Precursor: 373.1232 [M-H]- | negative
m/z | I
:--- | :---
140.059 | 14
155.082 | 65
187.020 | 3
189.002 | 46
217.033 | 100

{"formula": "C19H22N2O4S", "rdbe": "10", "smiles": "c12cc(-c3ccc(C(=O)NC(C)C(=O)NCCC)s3)ccc1OCCO2", "name": "2-{[5-(2,3-dihydro-1,4-benzodioxin-6-yl)thiophen-2-yl]formamido}-N-propylpropanamide", "instrument": "Bruker timsTOF Pro 2", "collision_energy": "40 eV", "ccs": "201.1"}
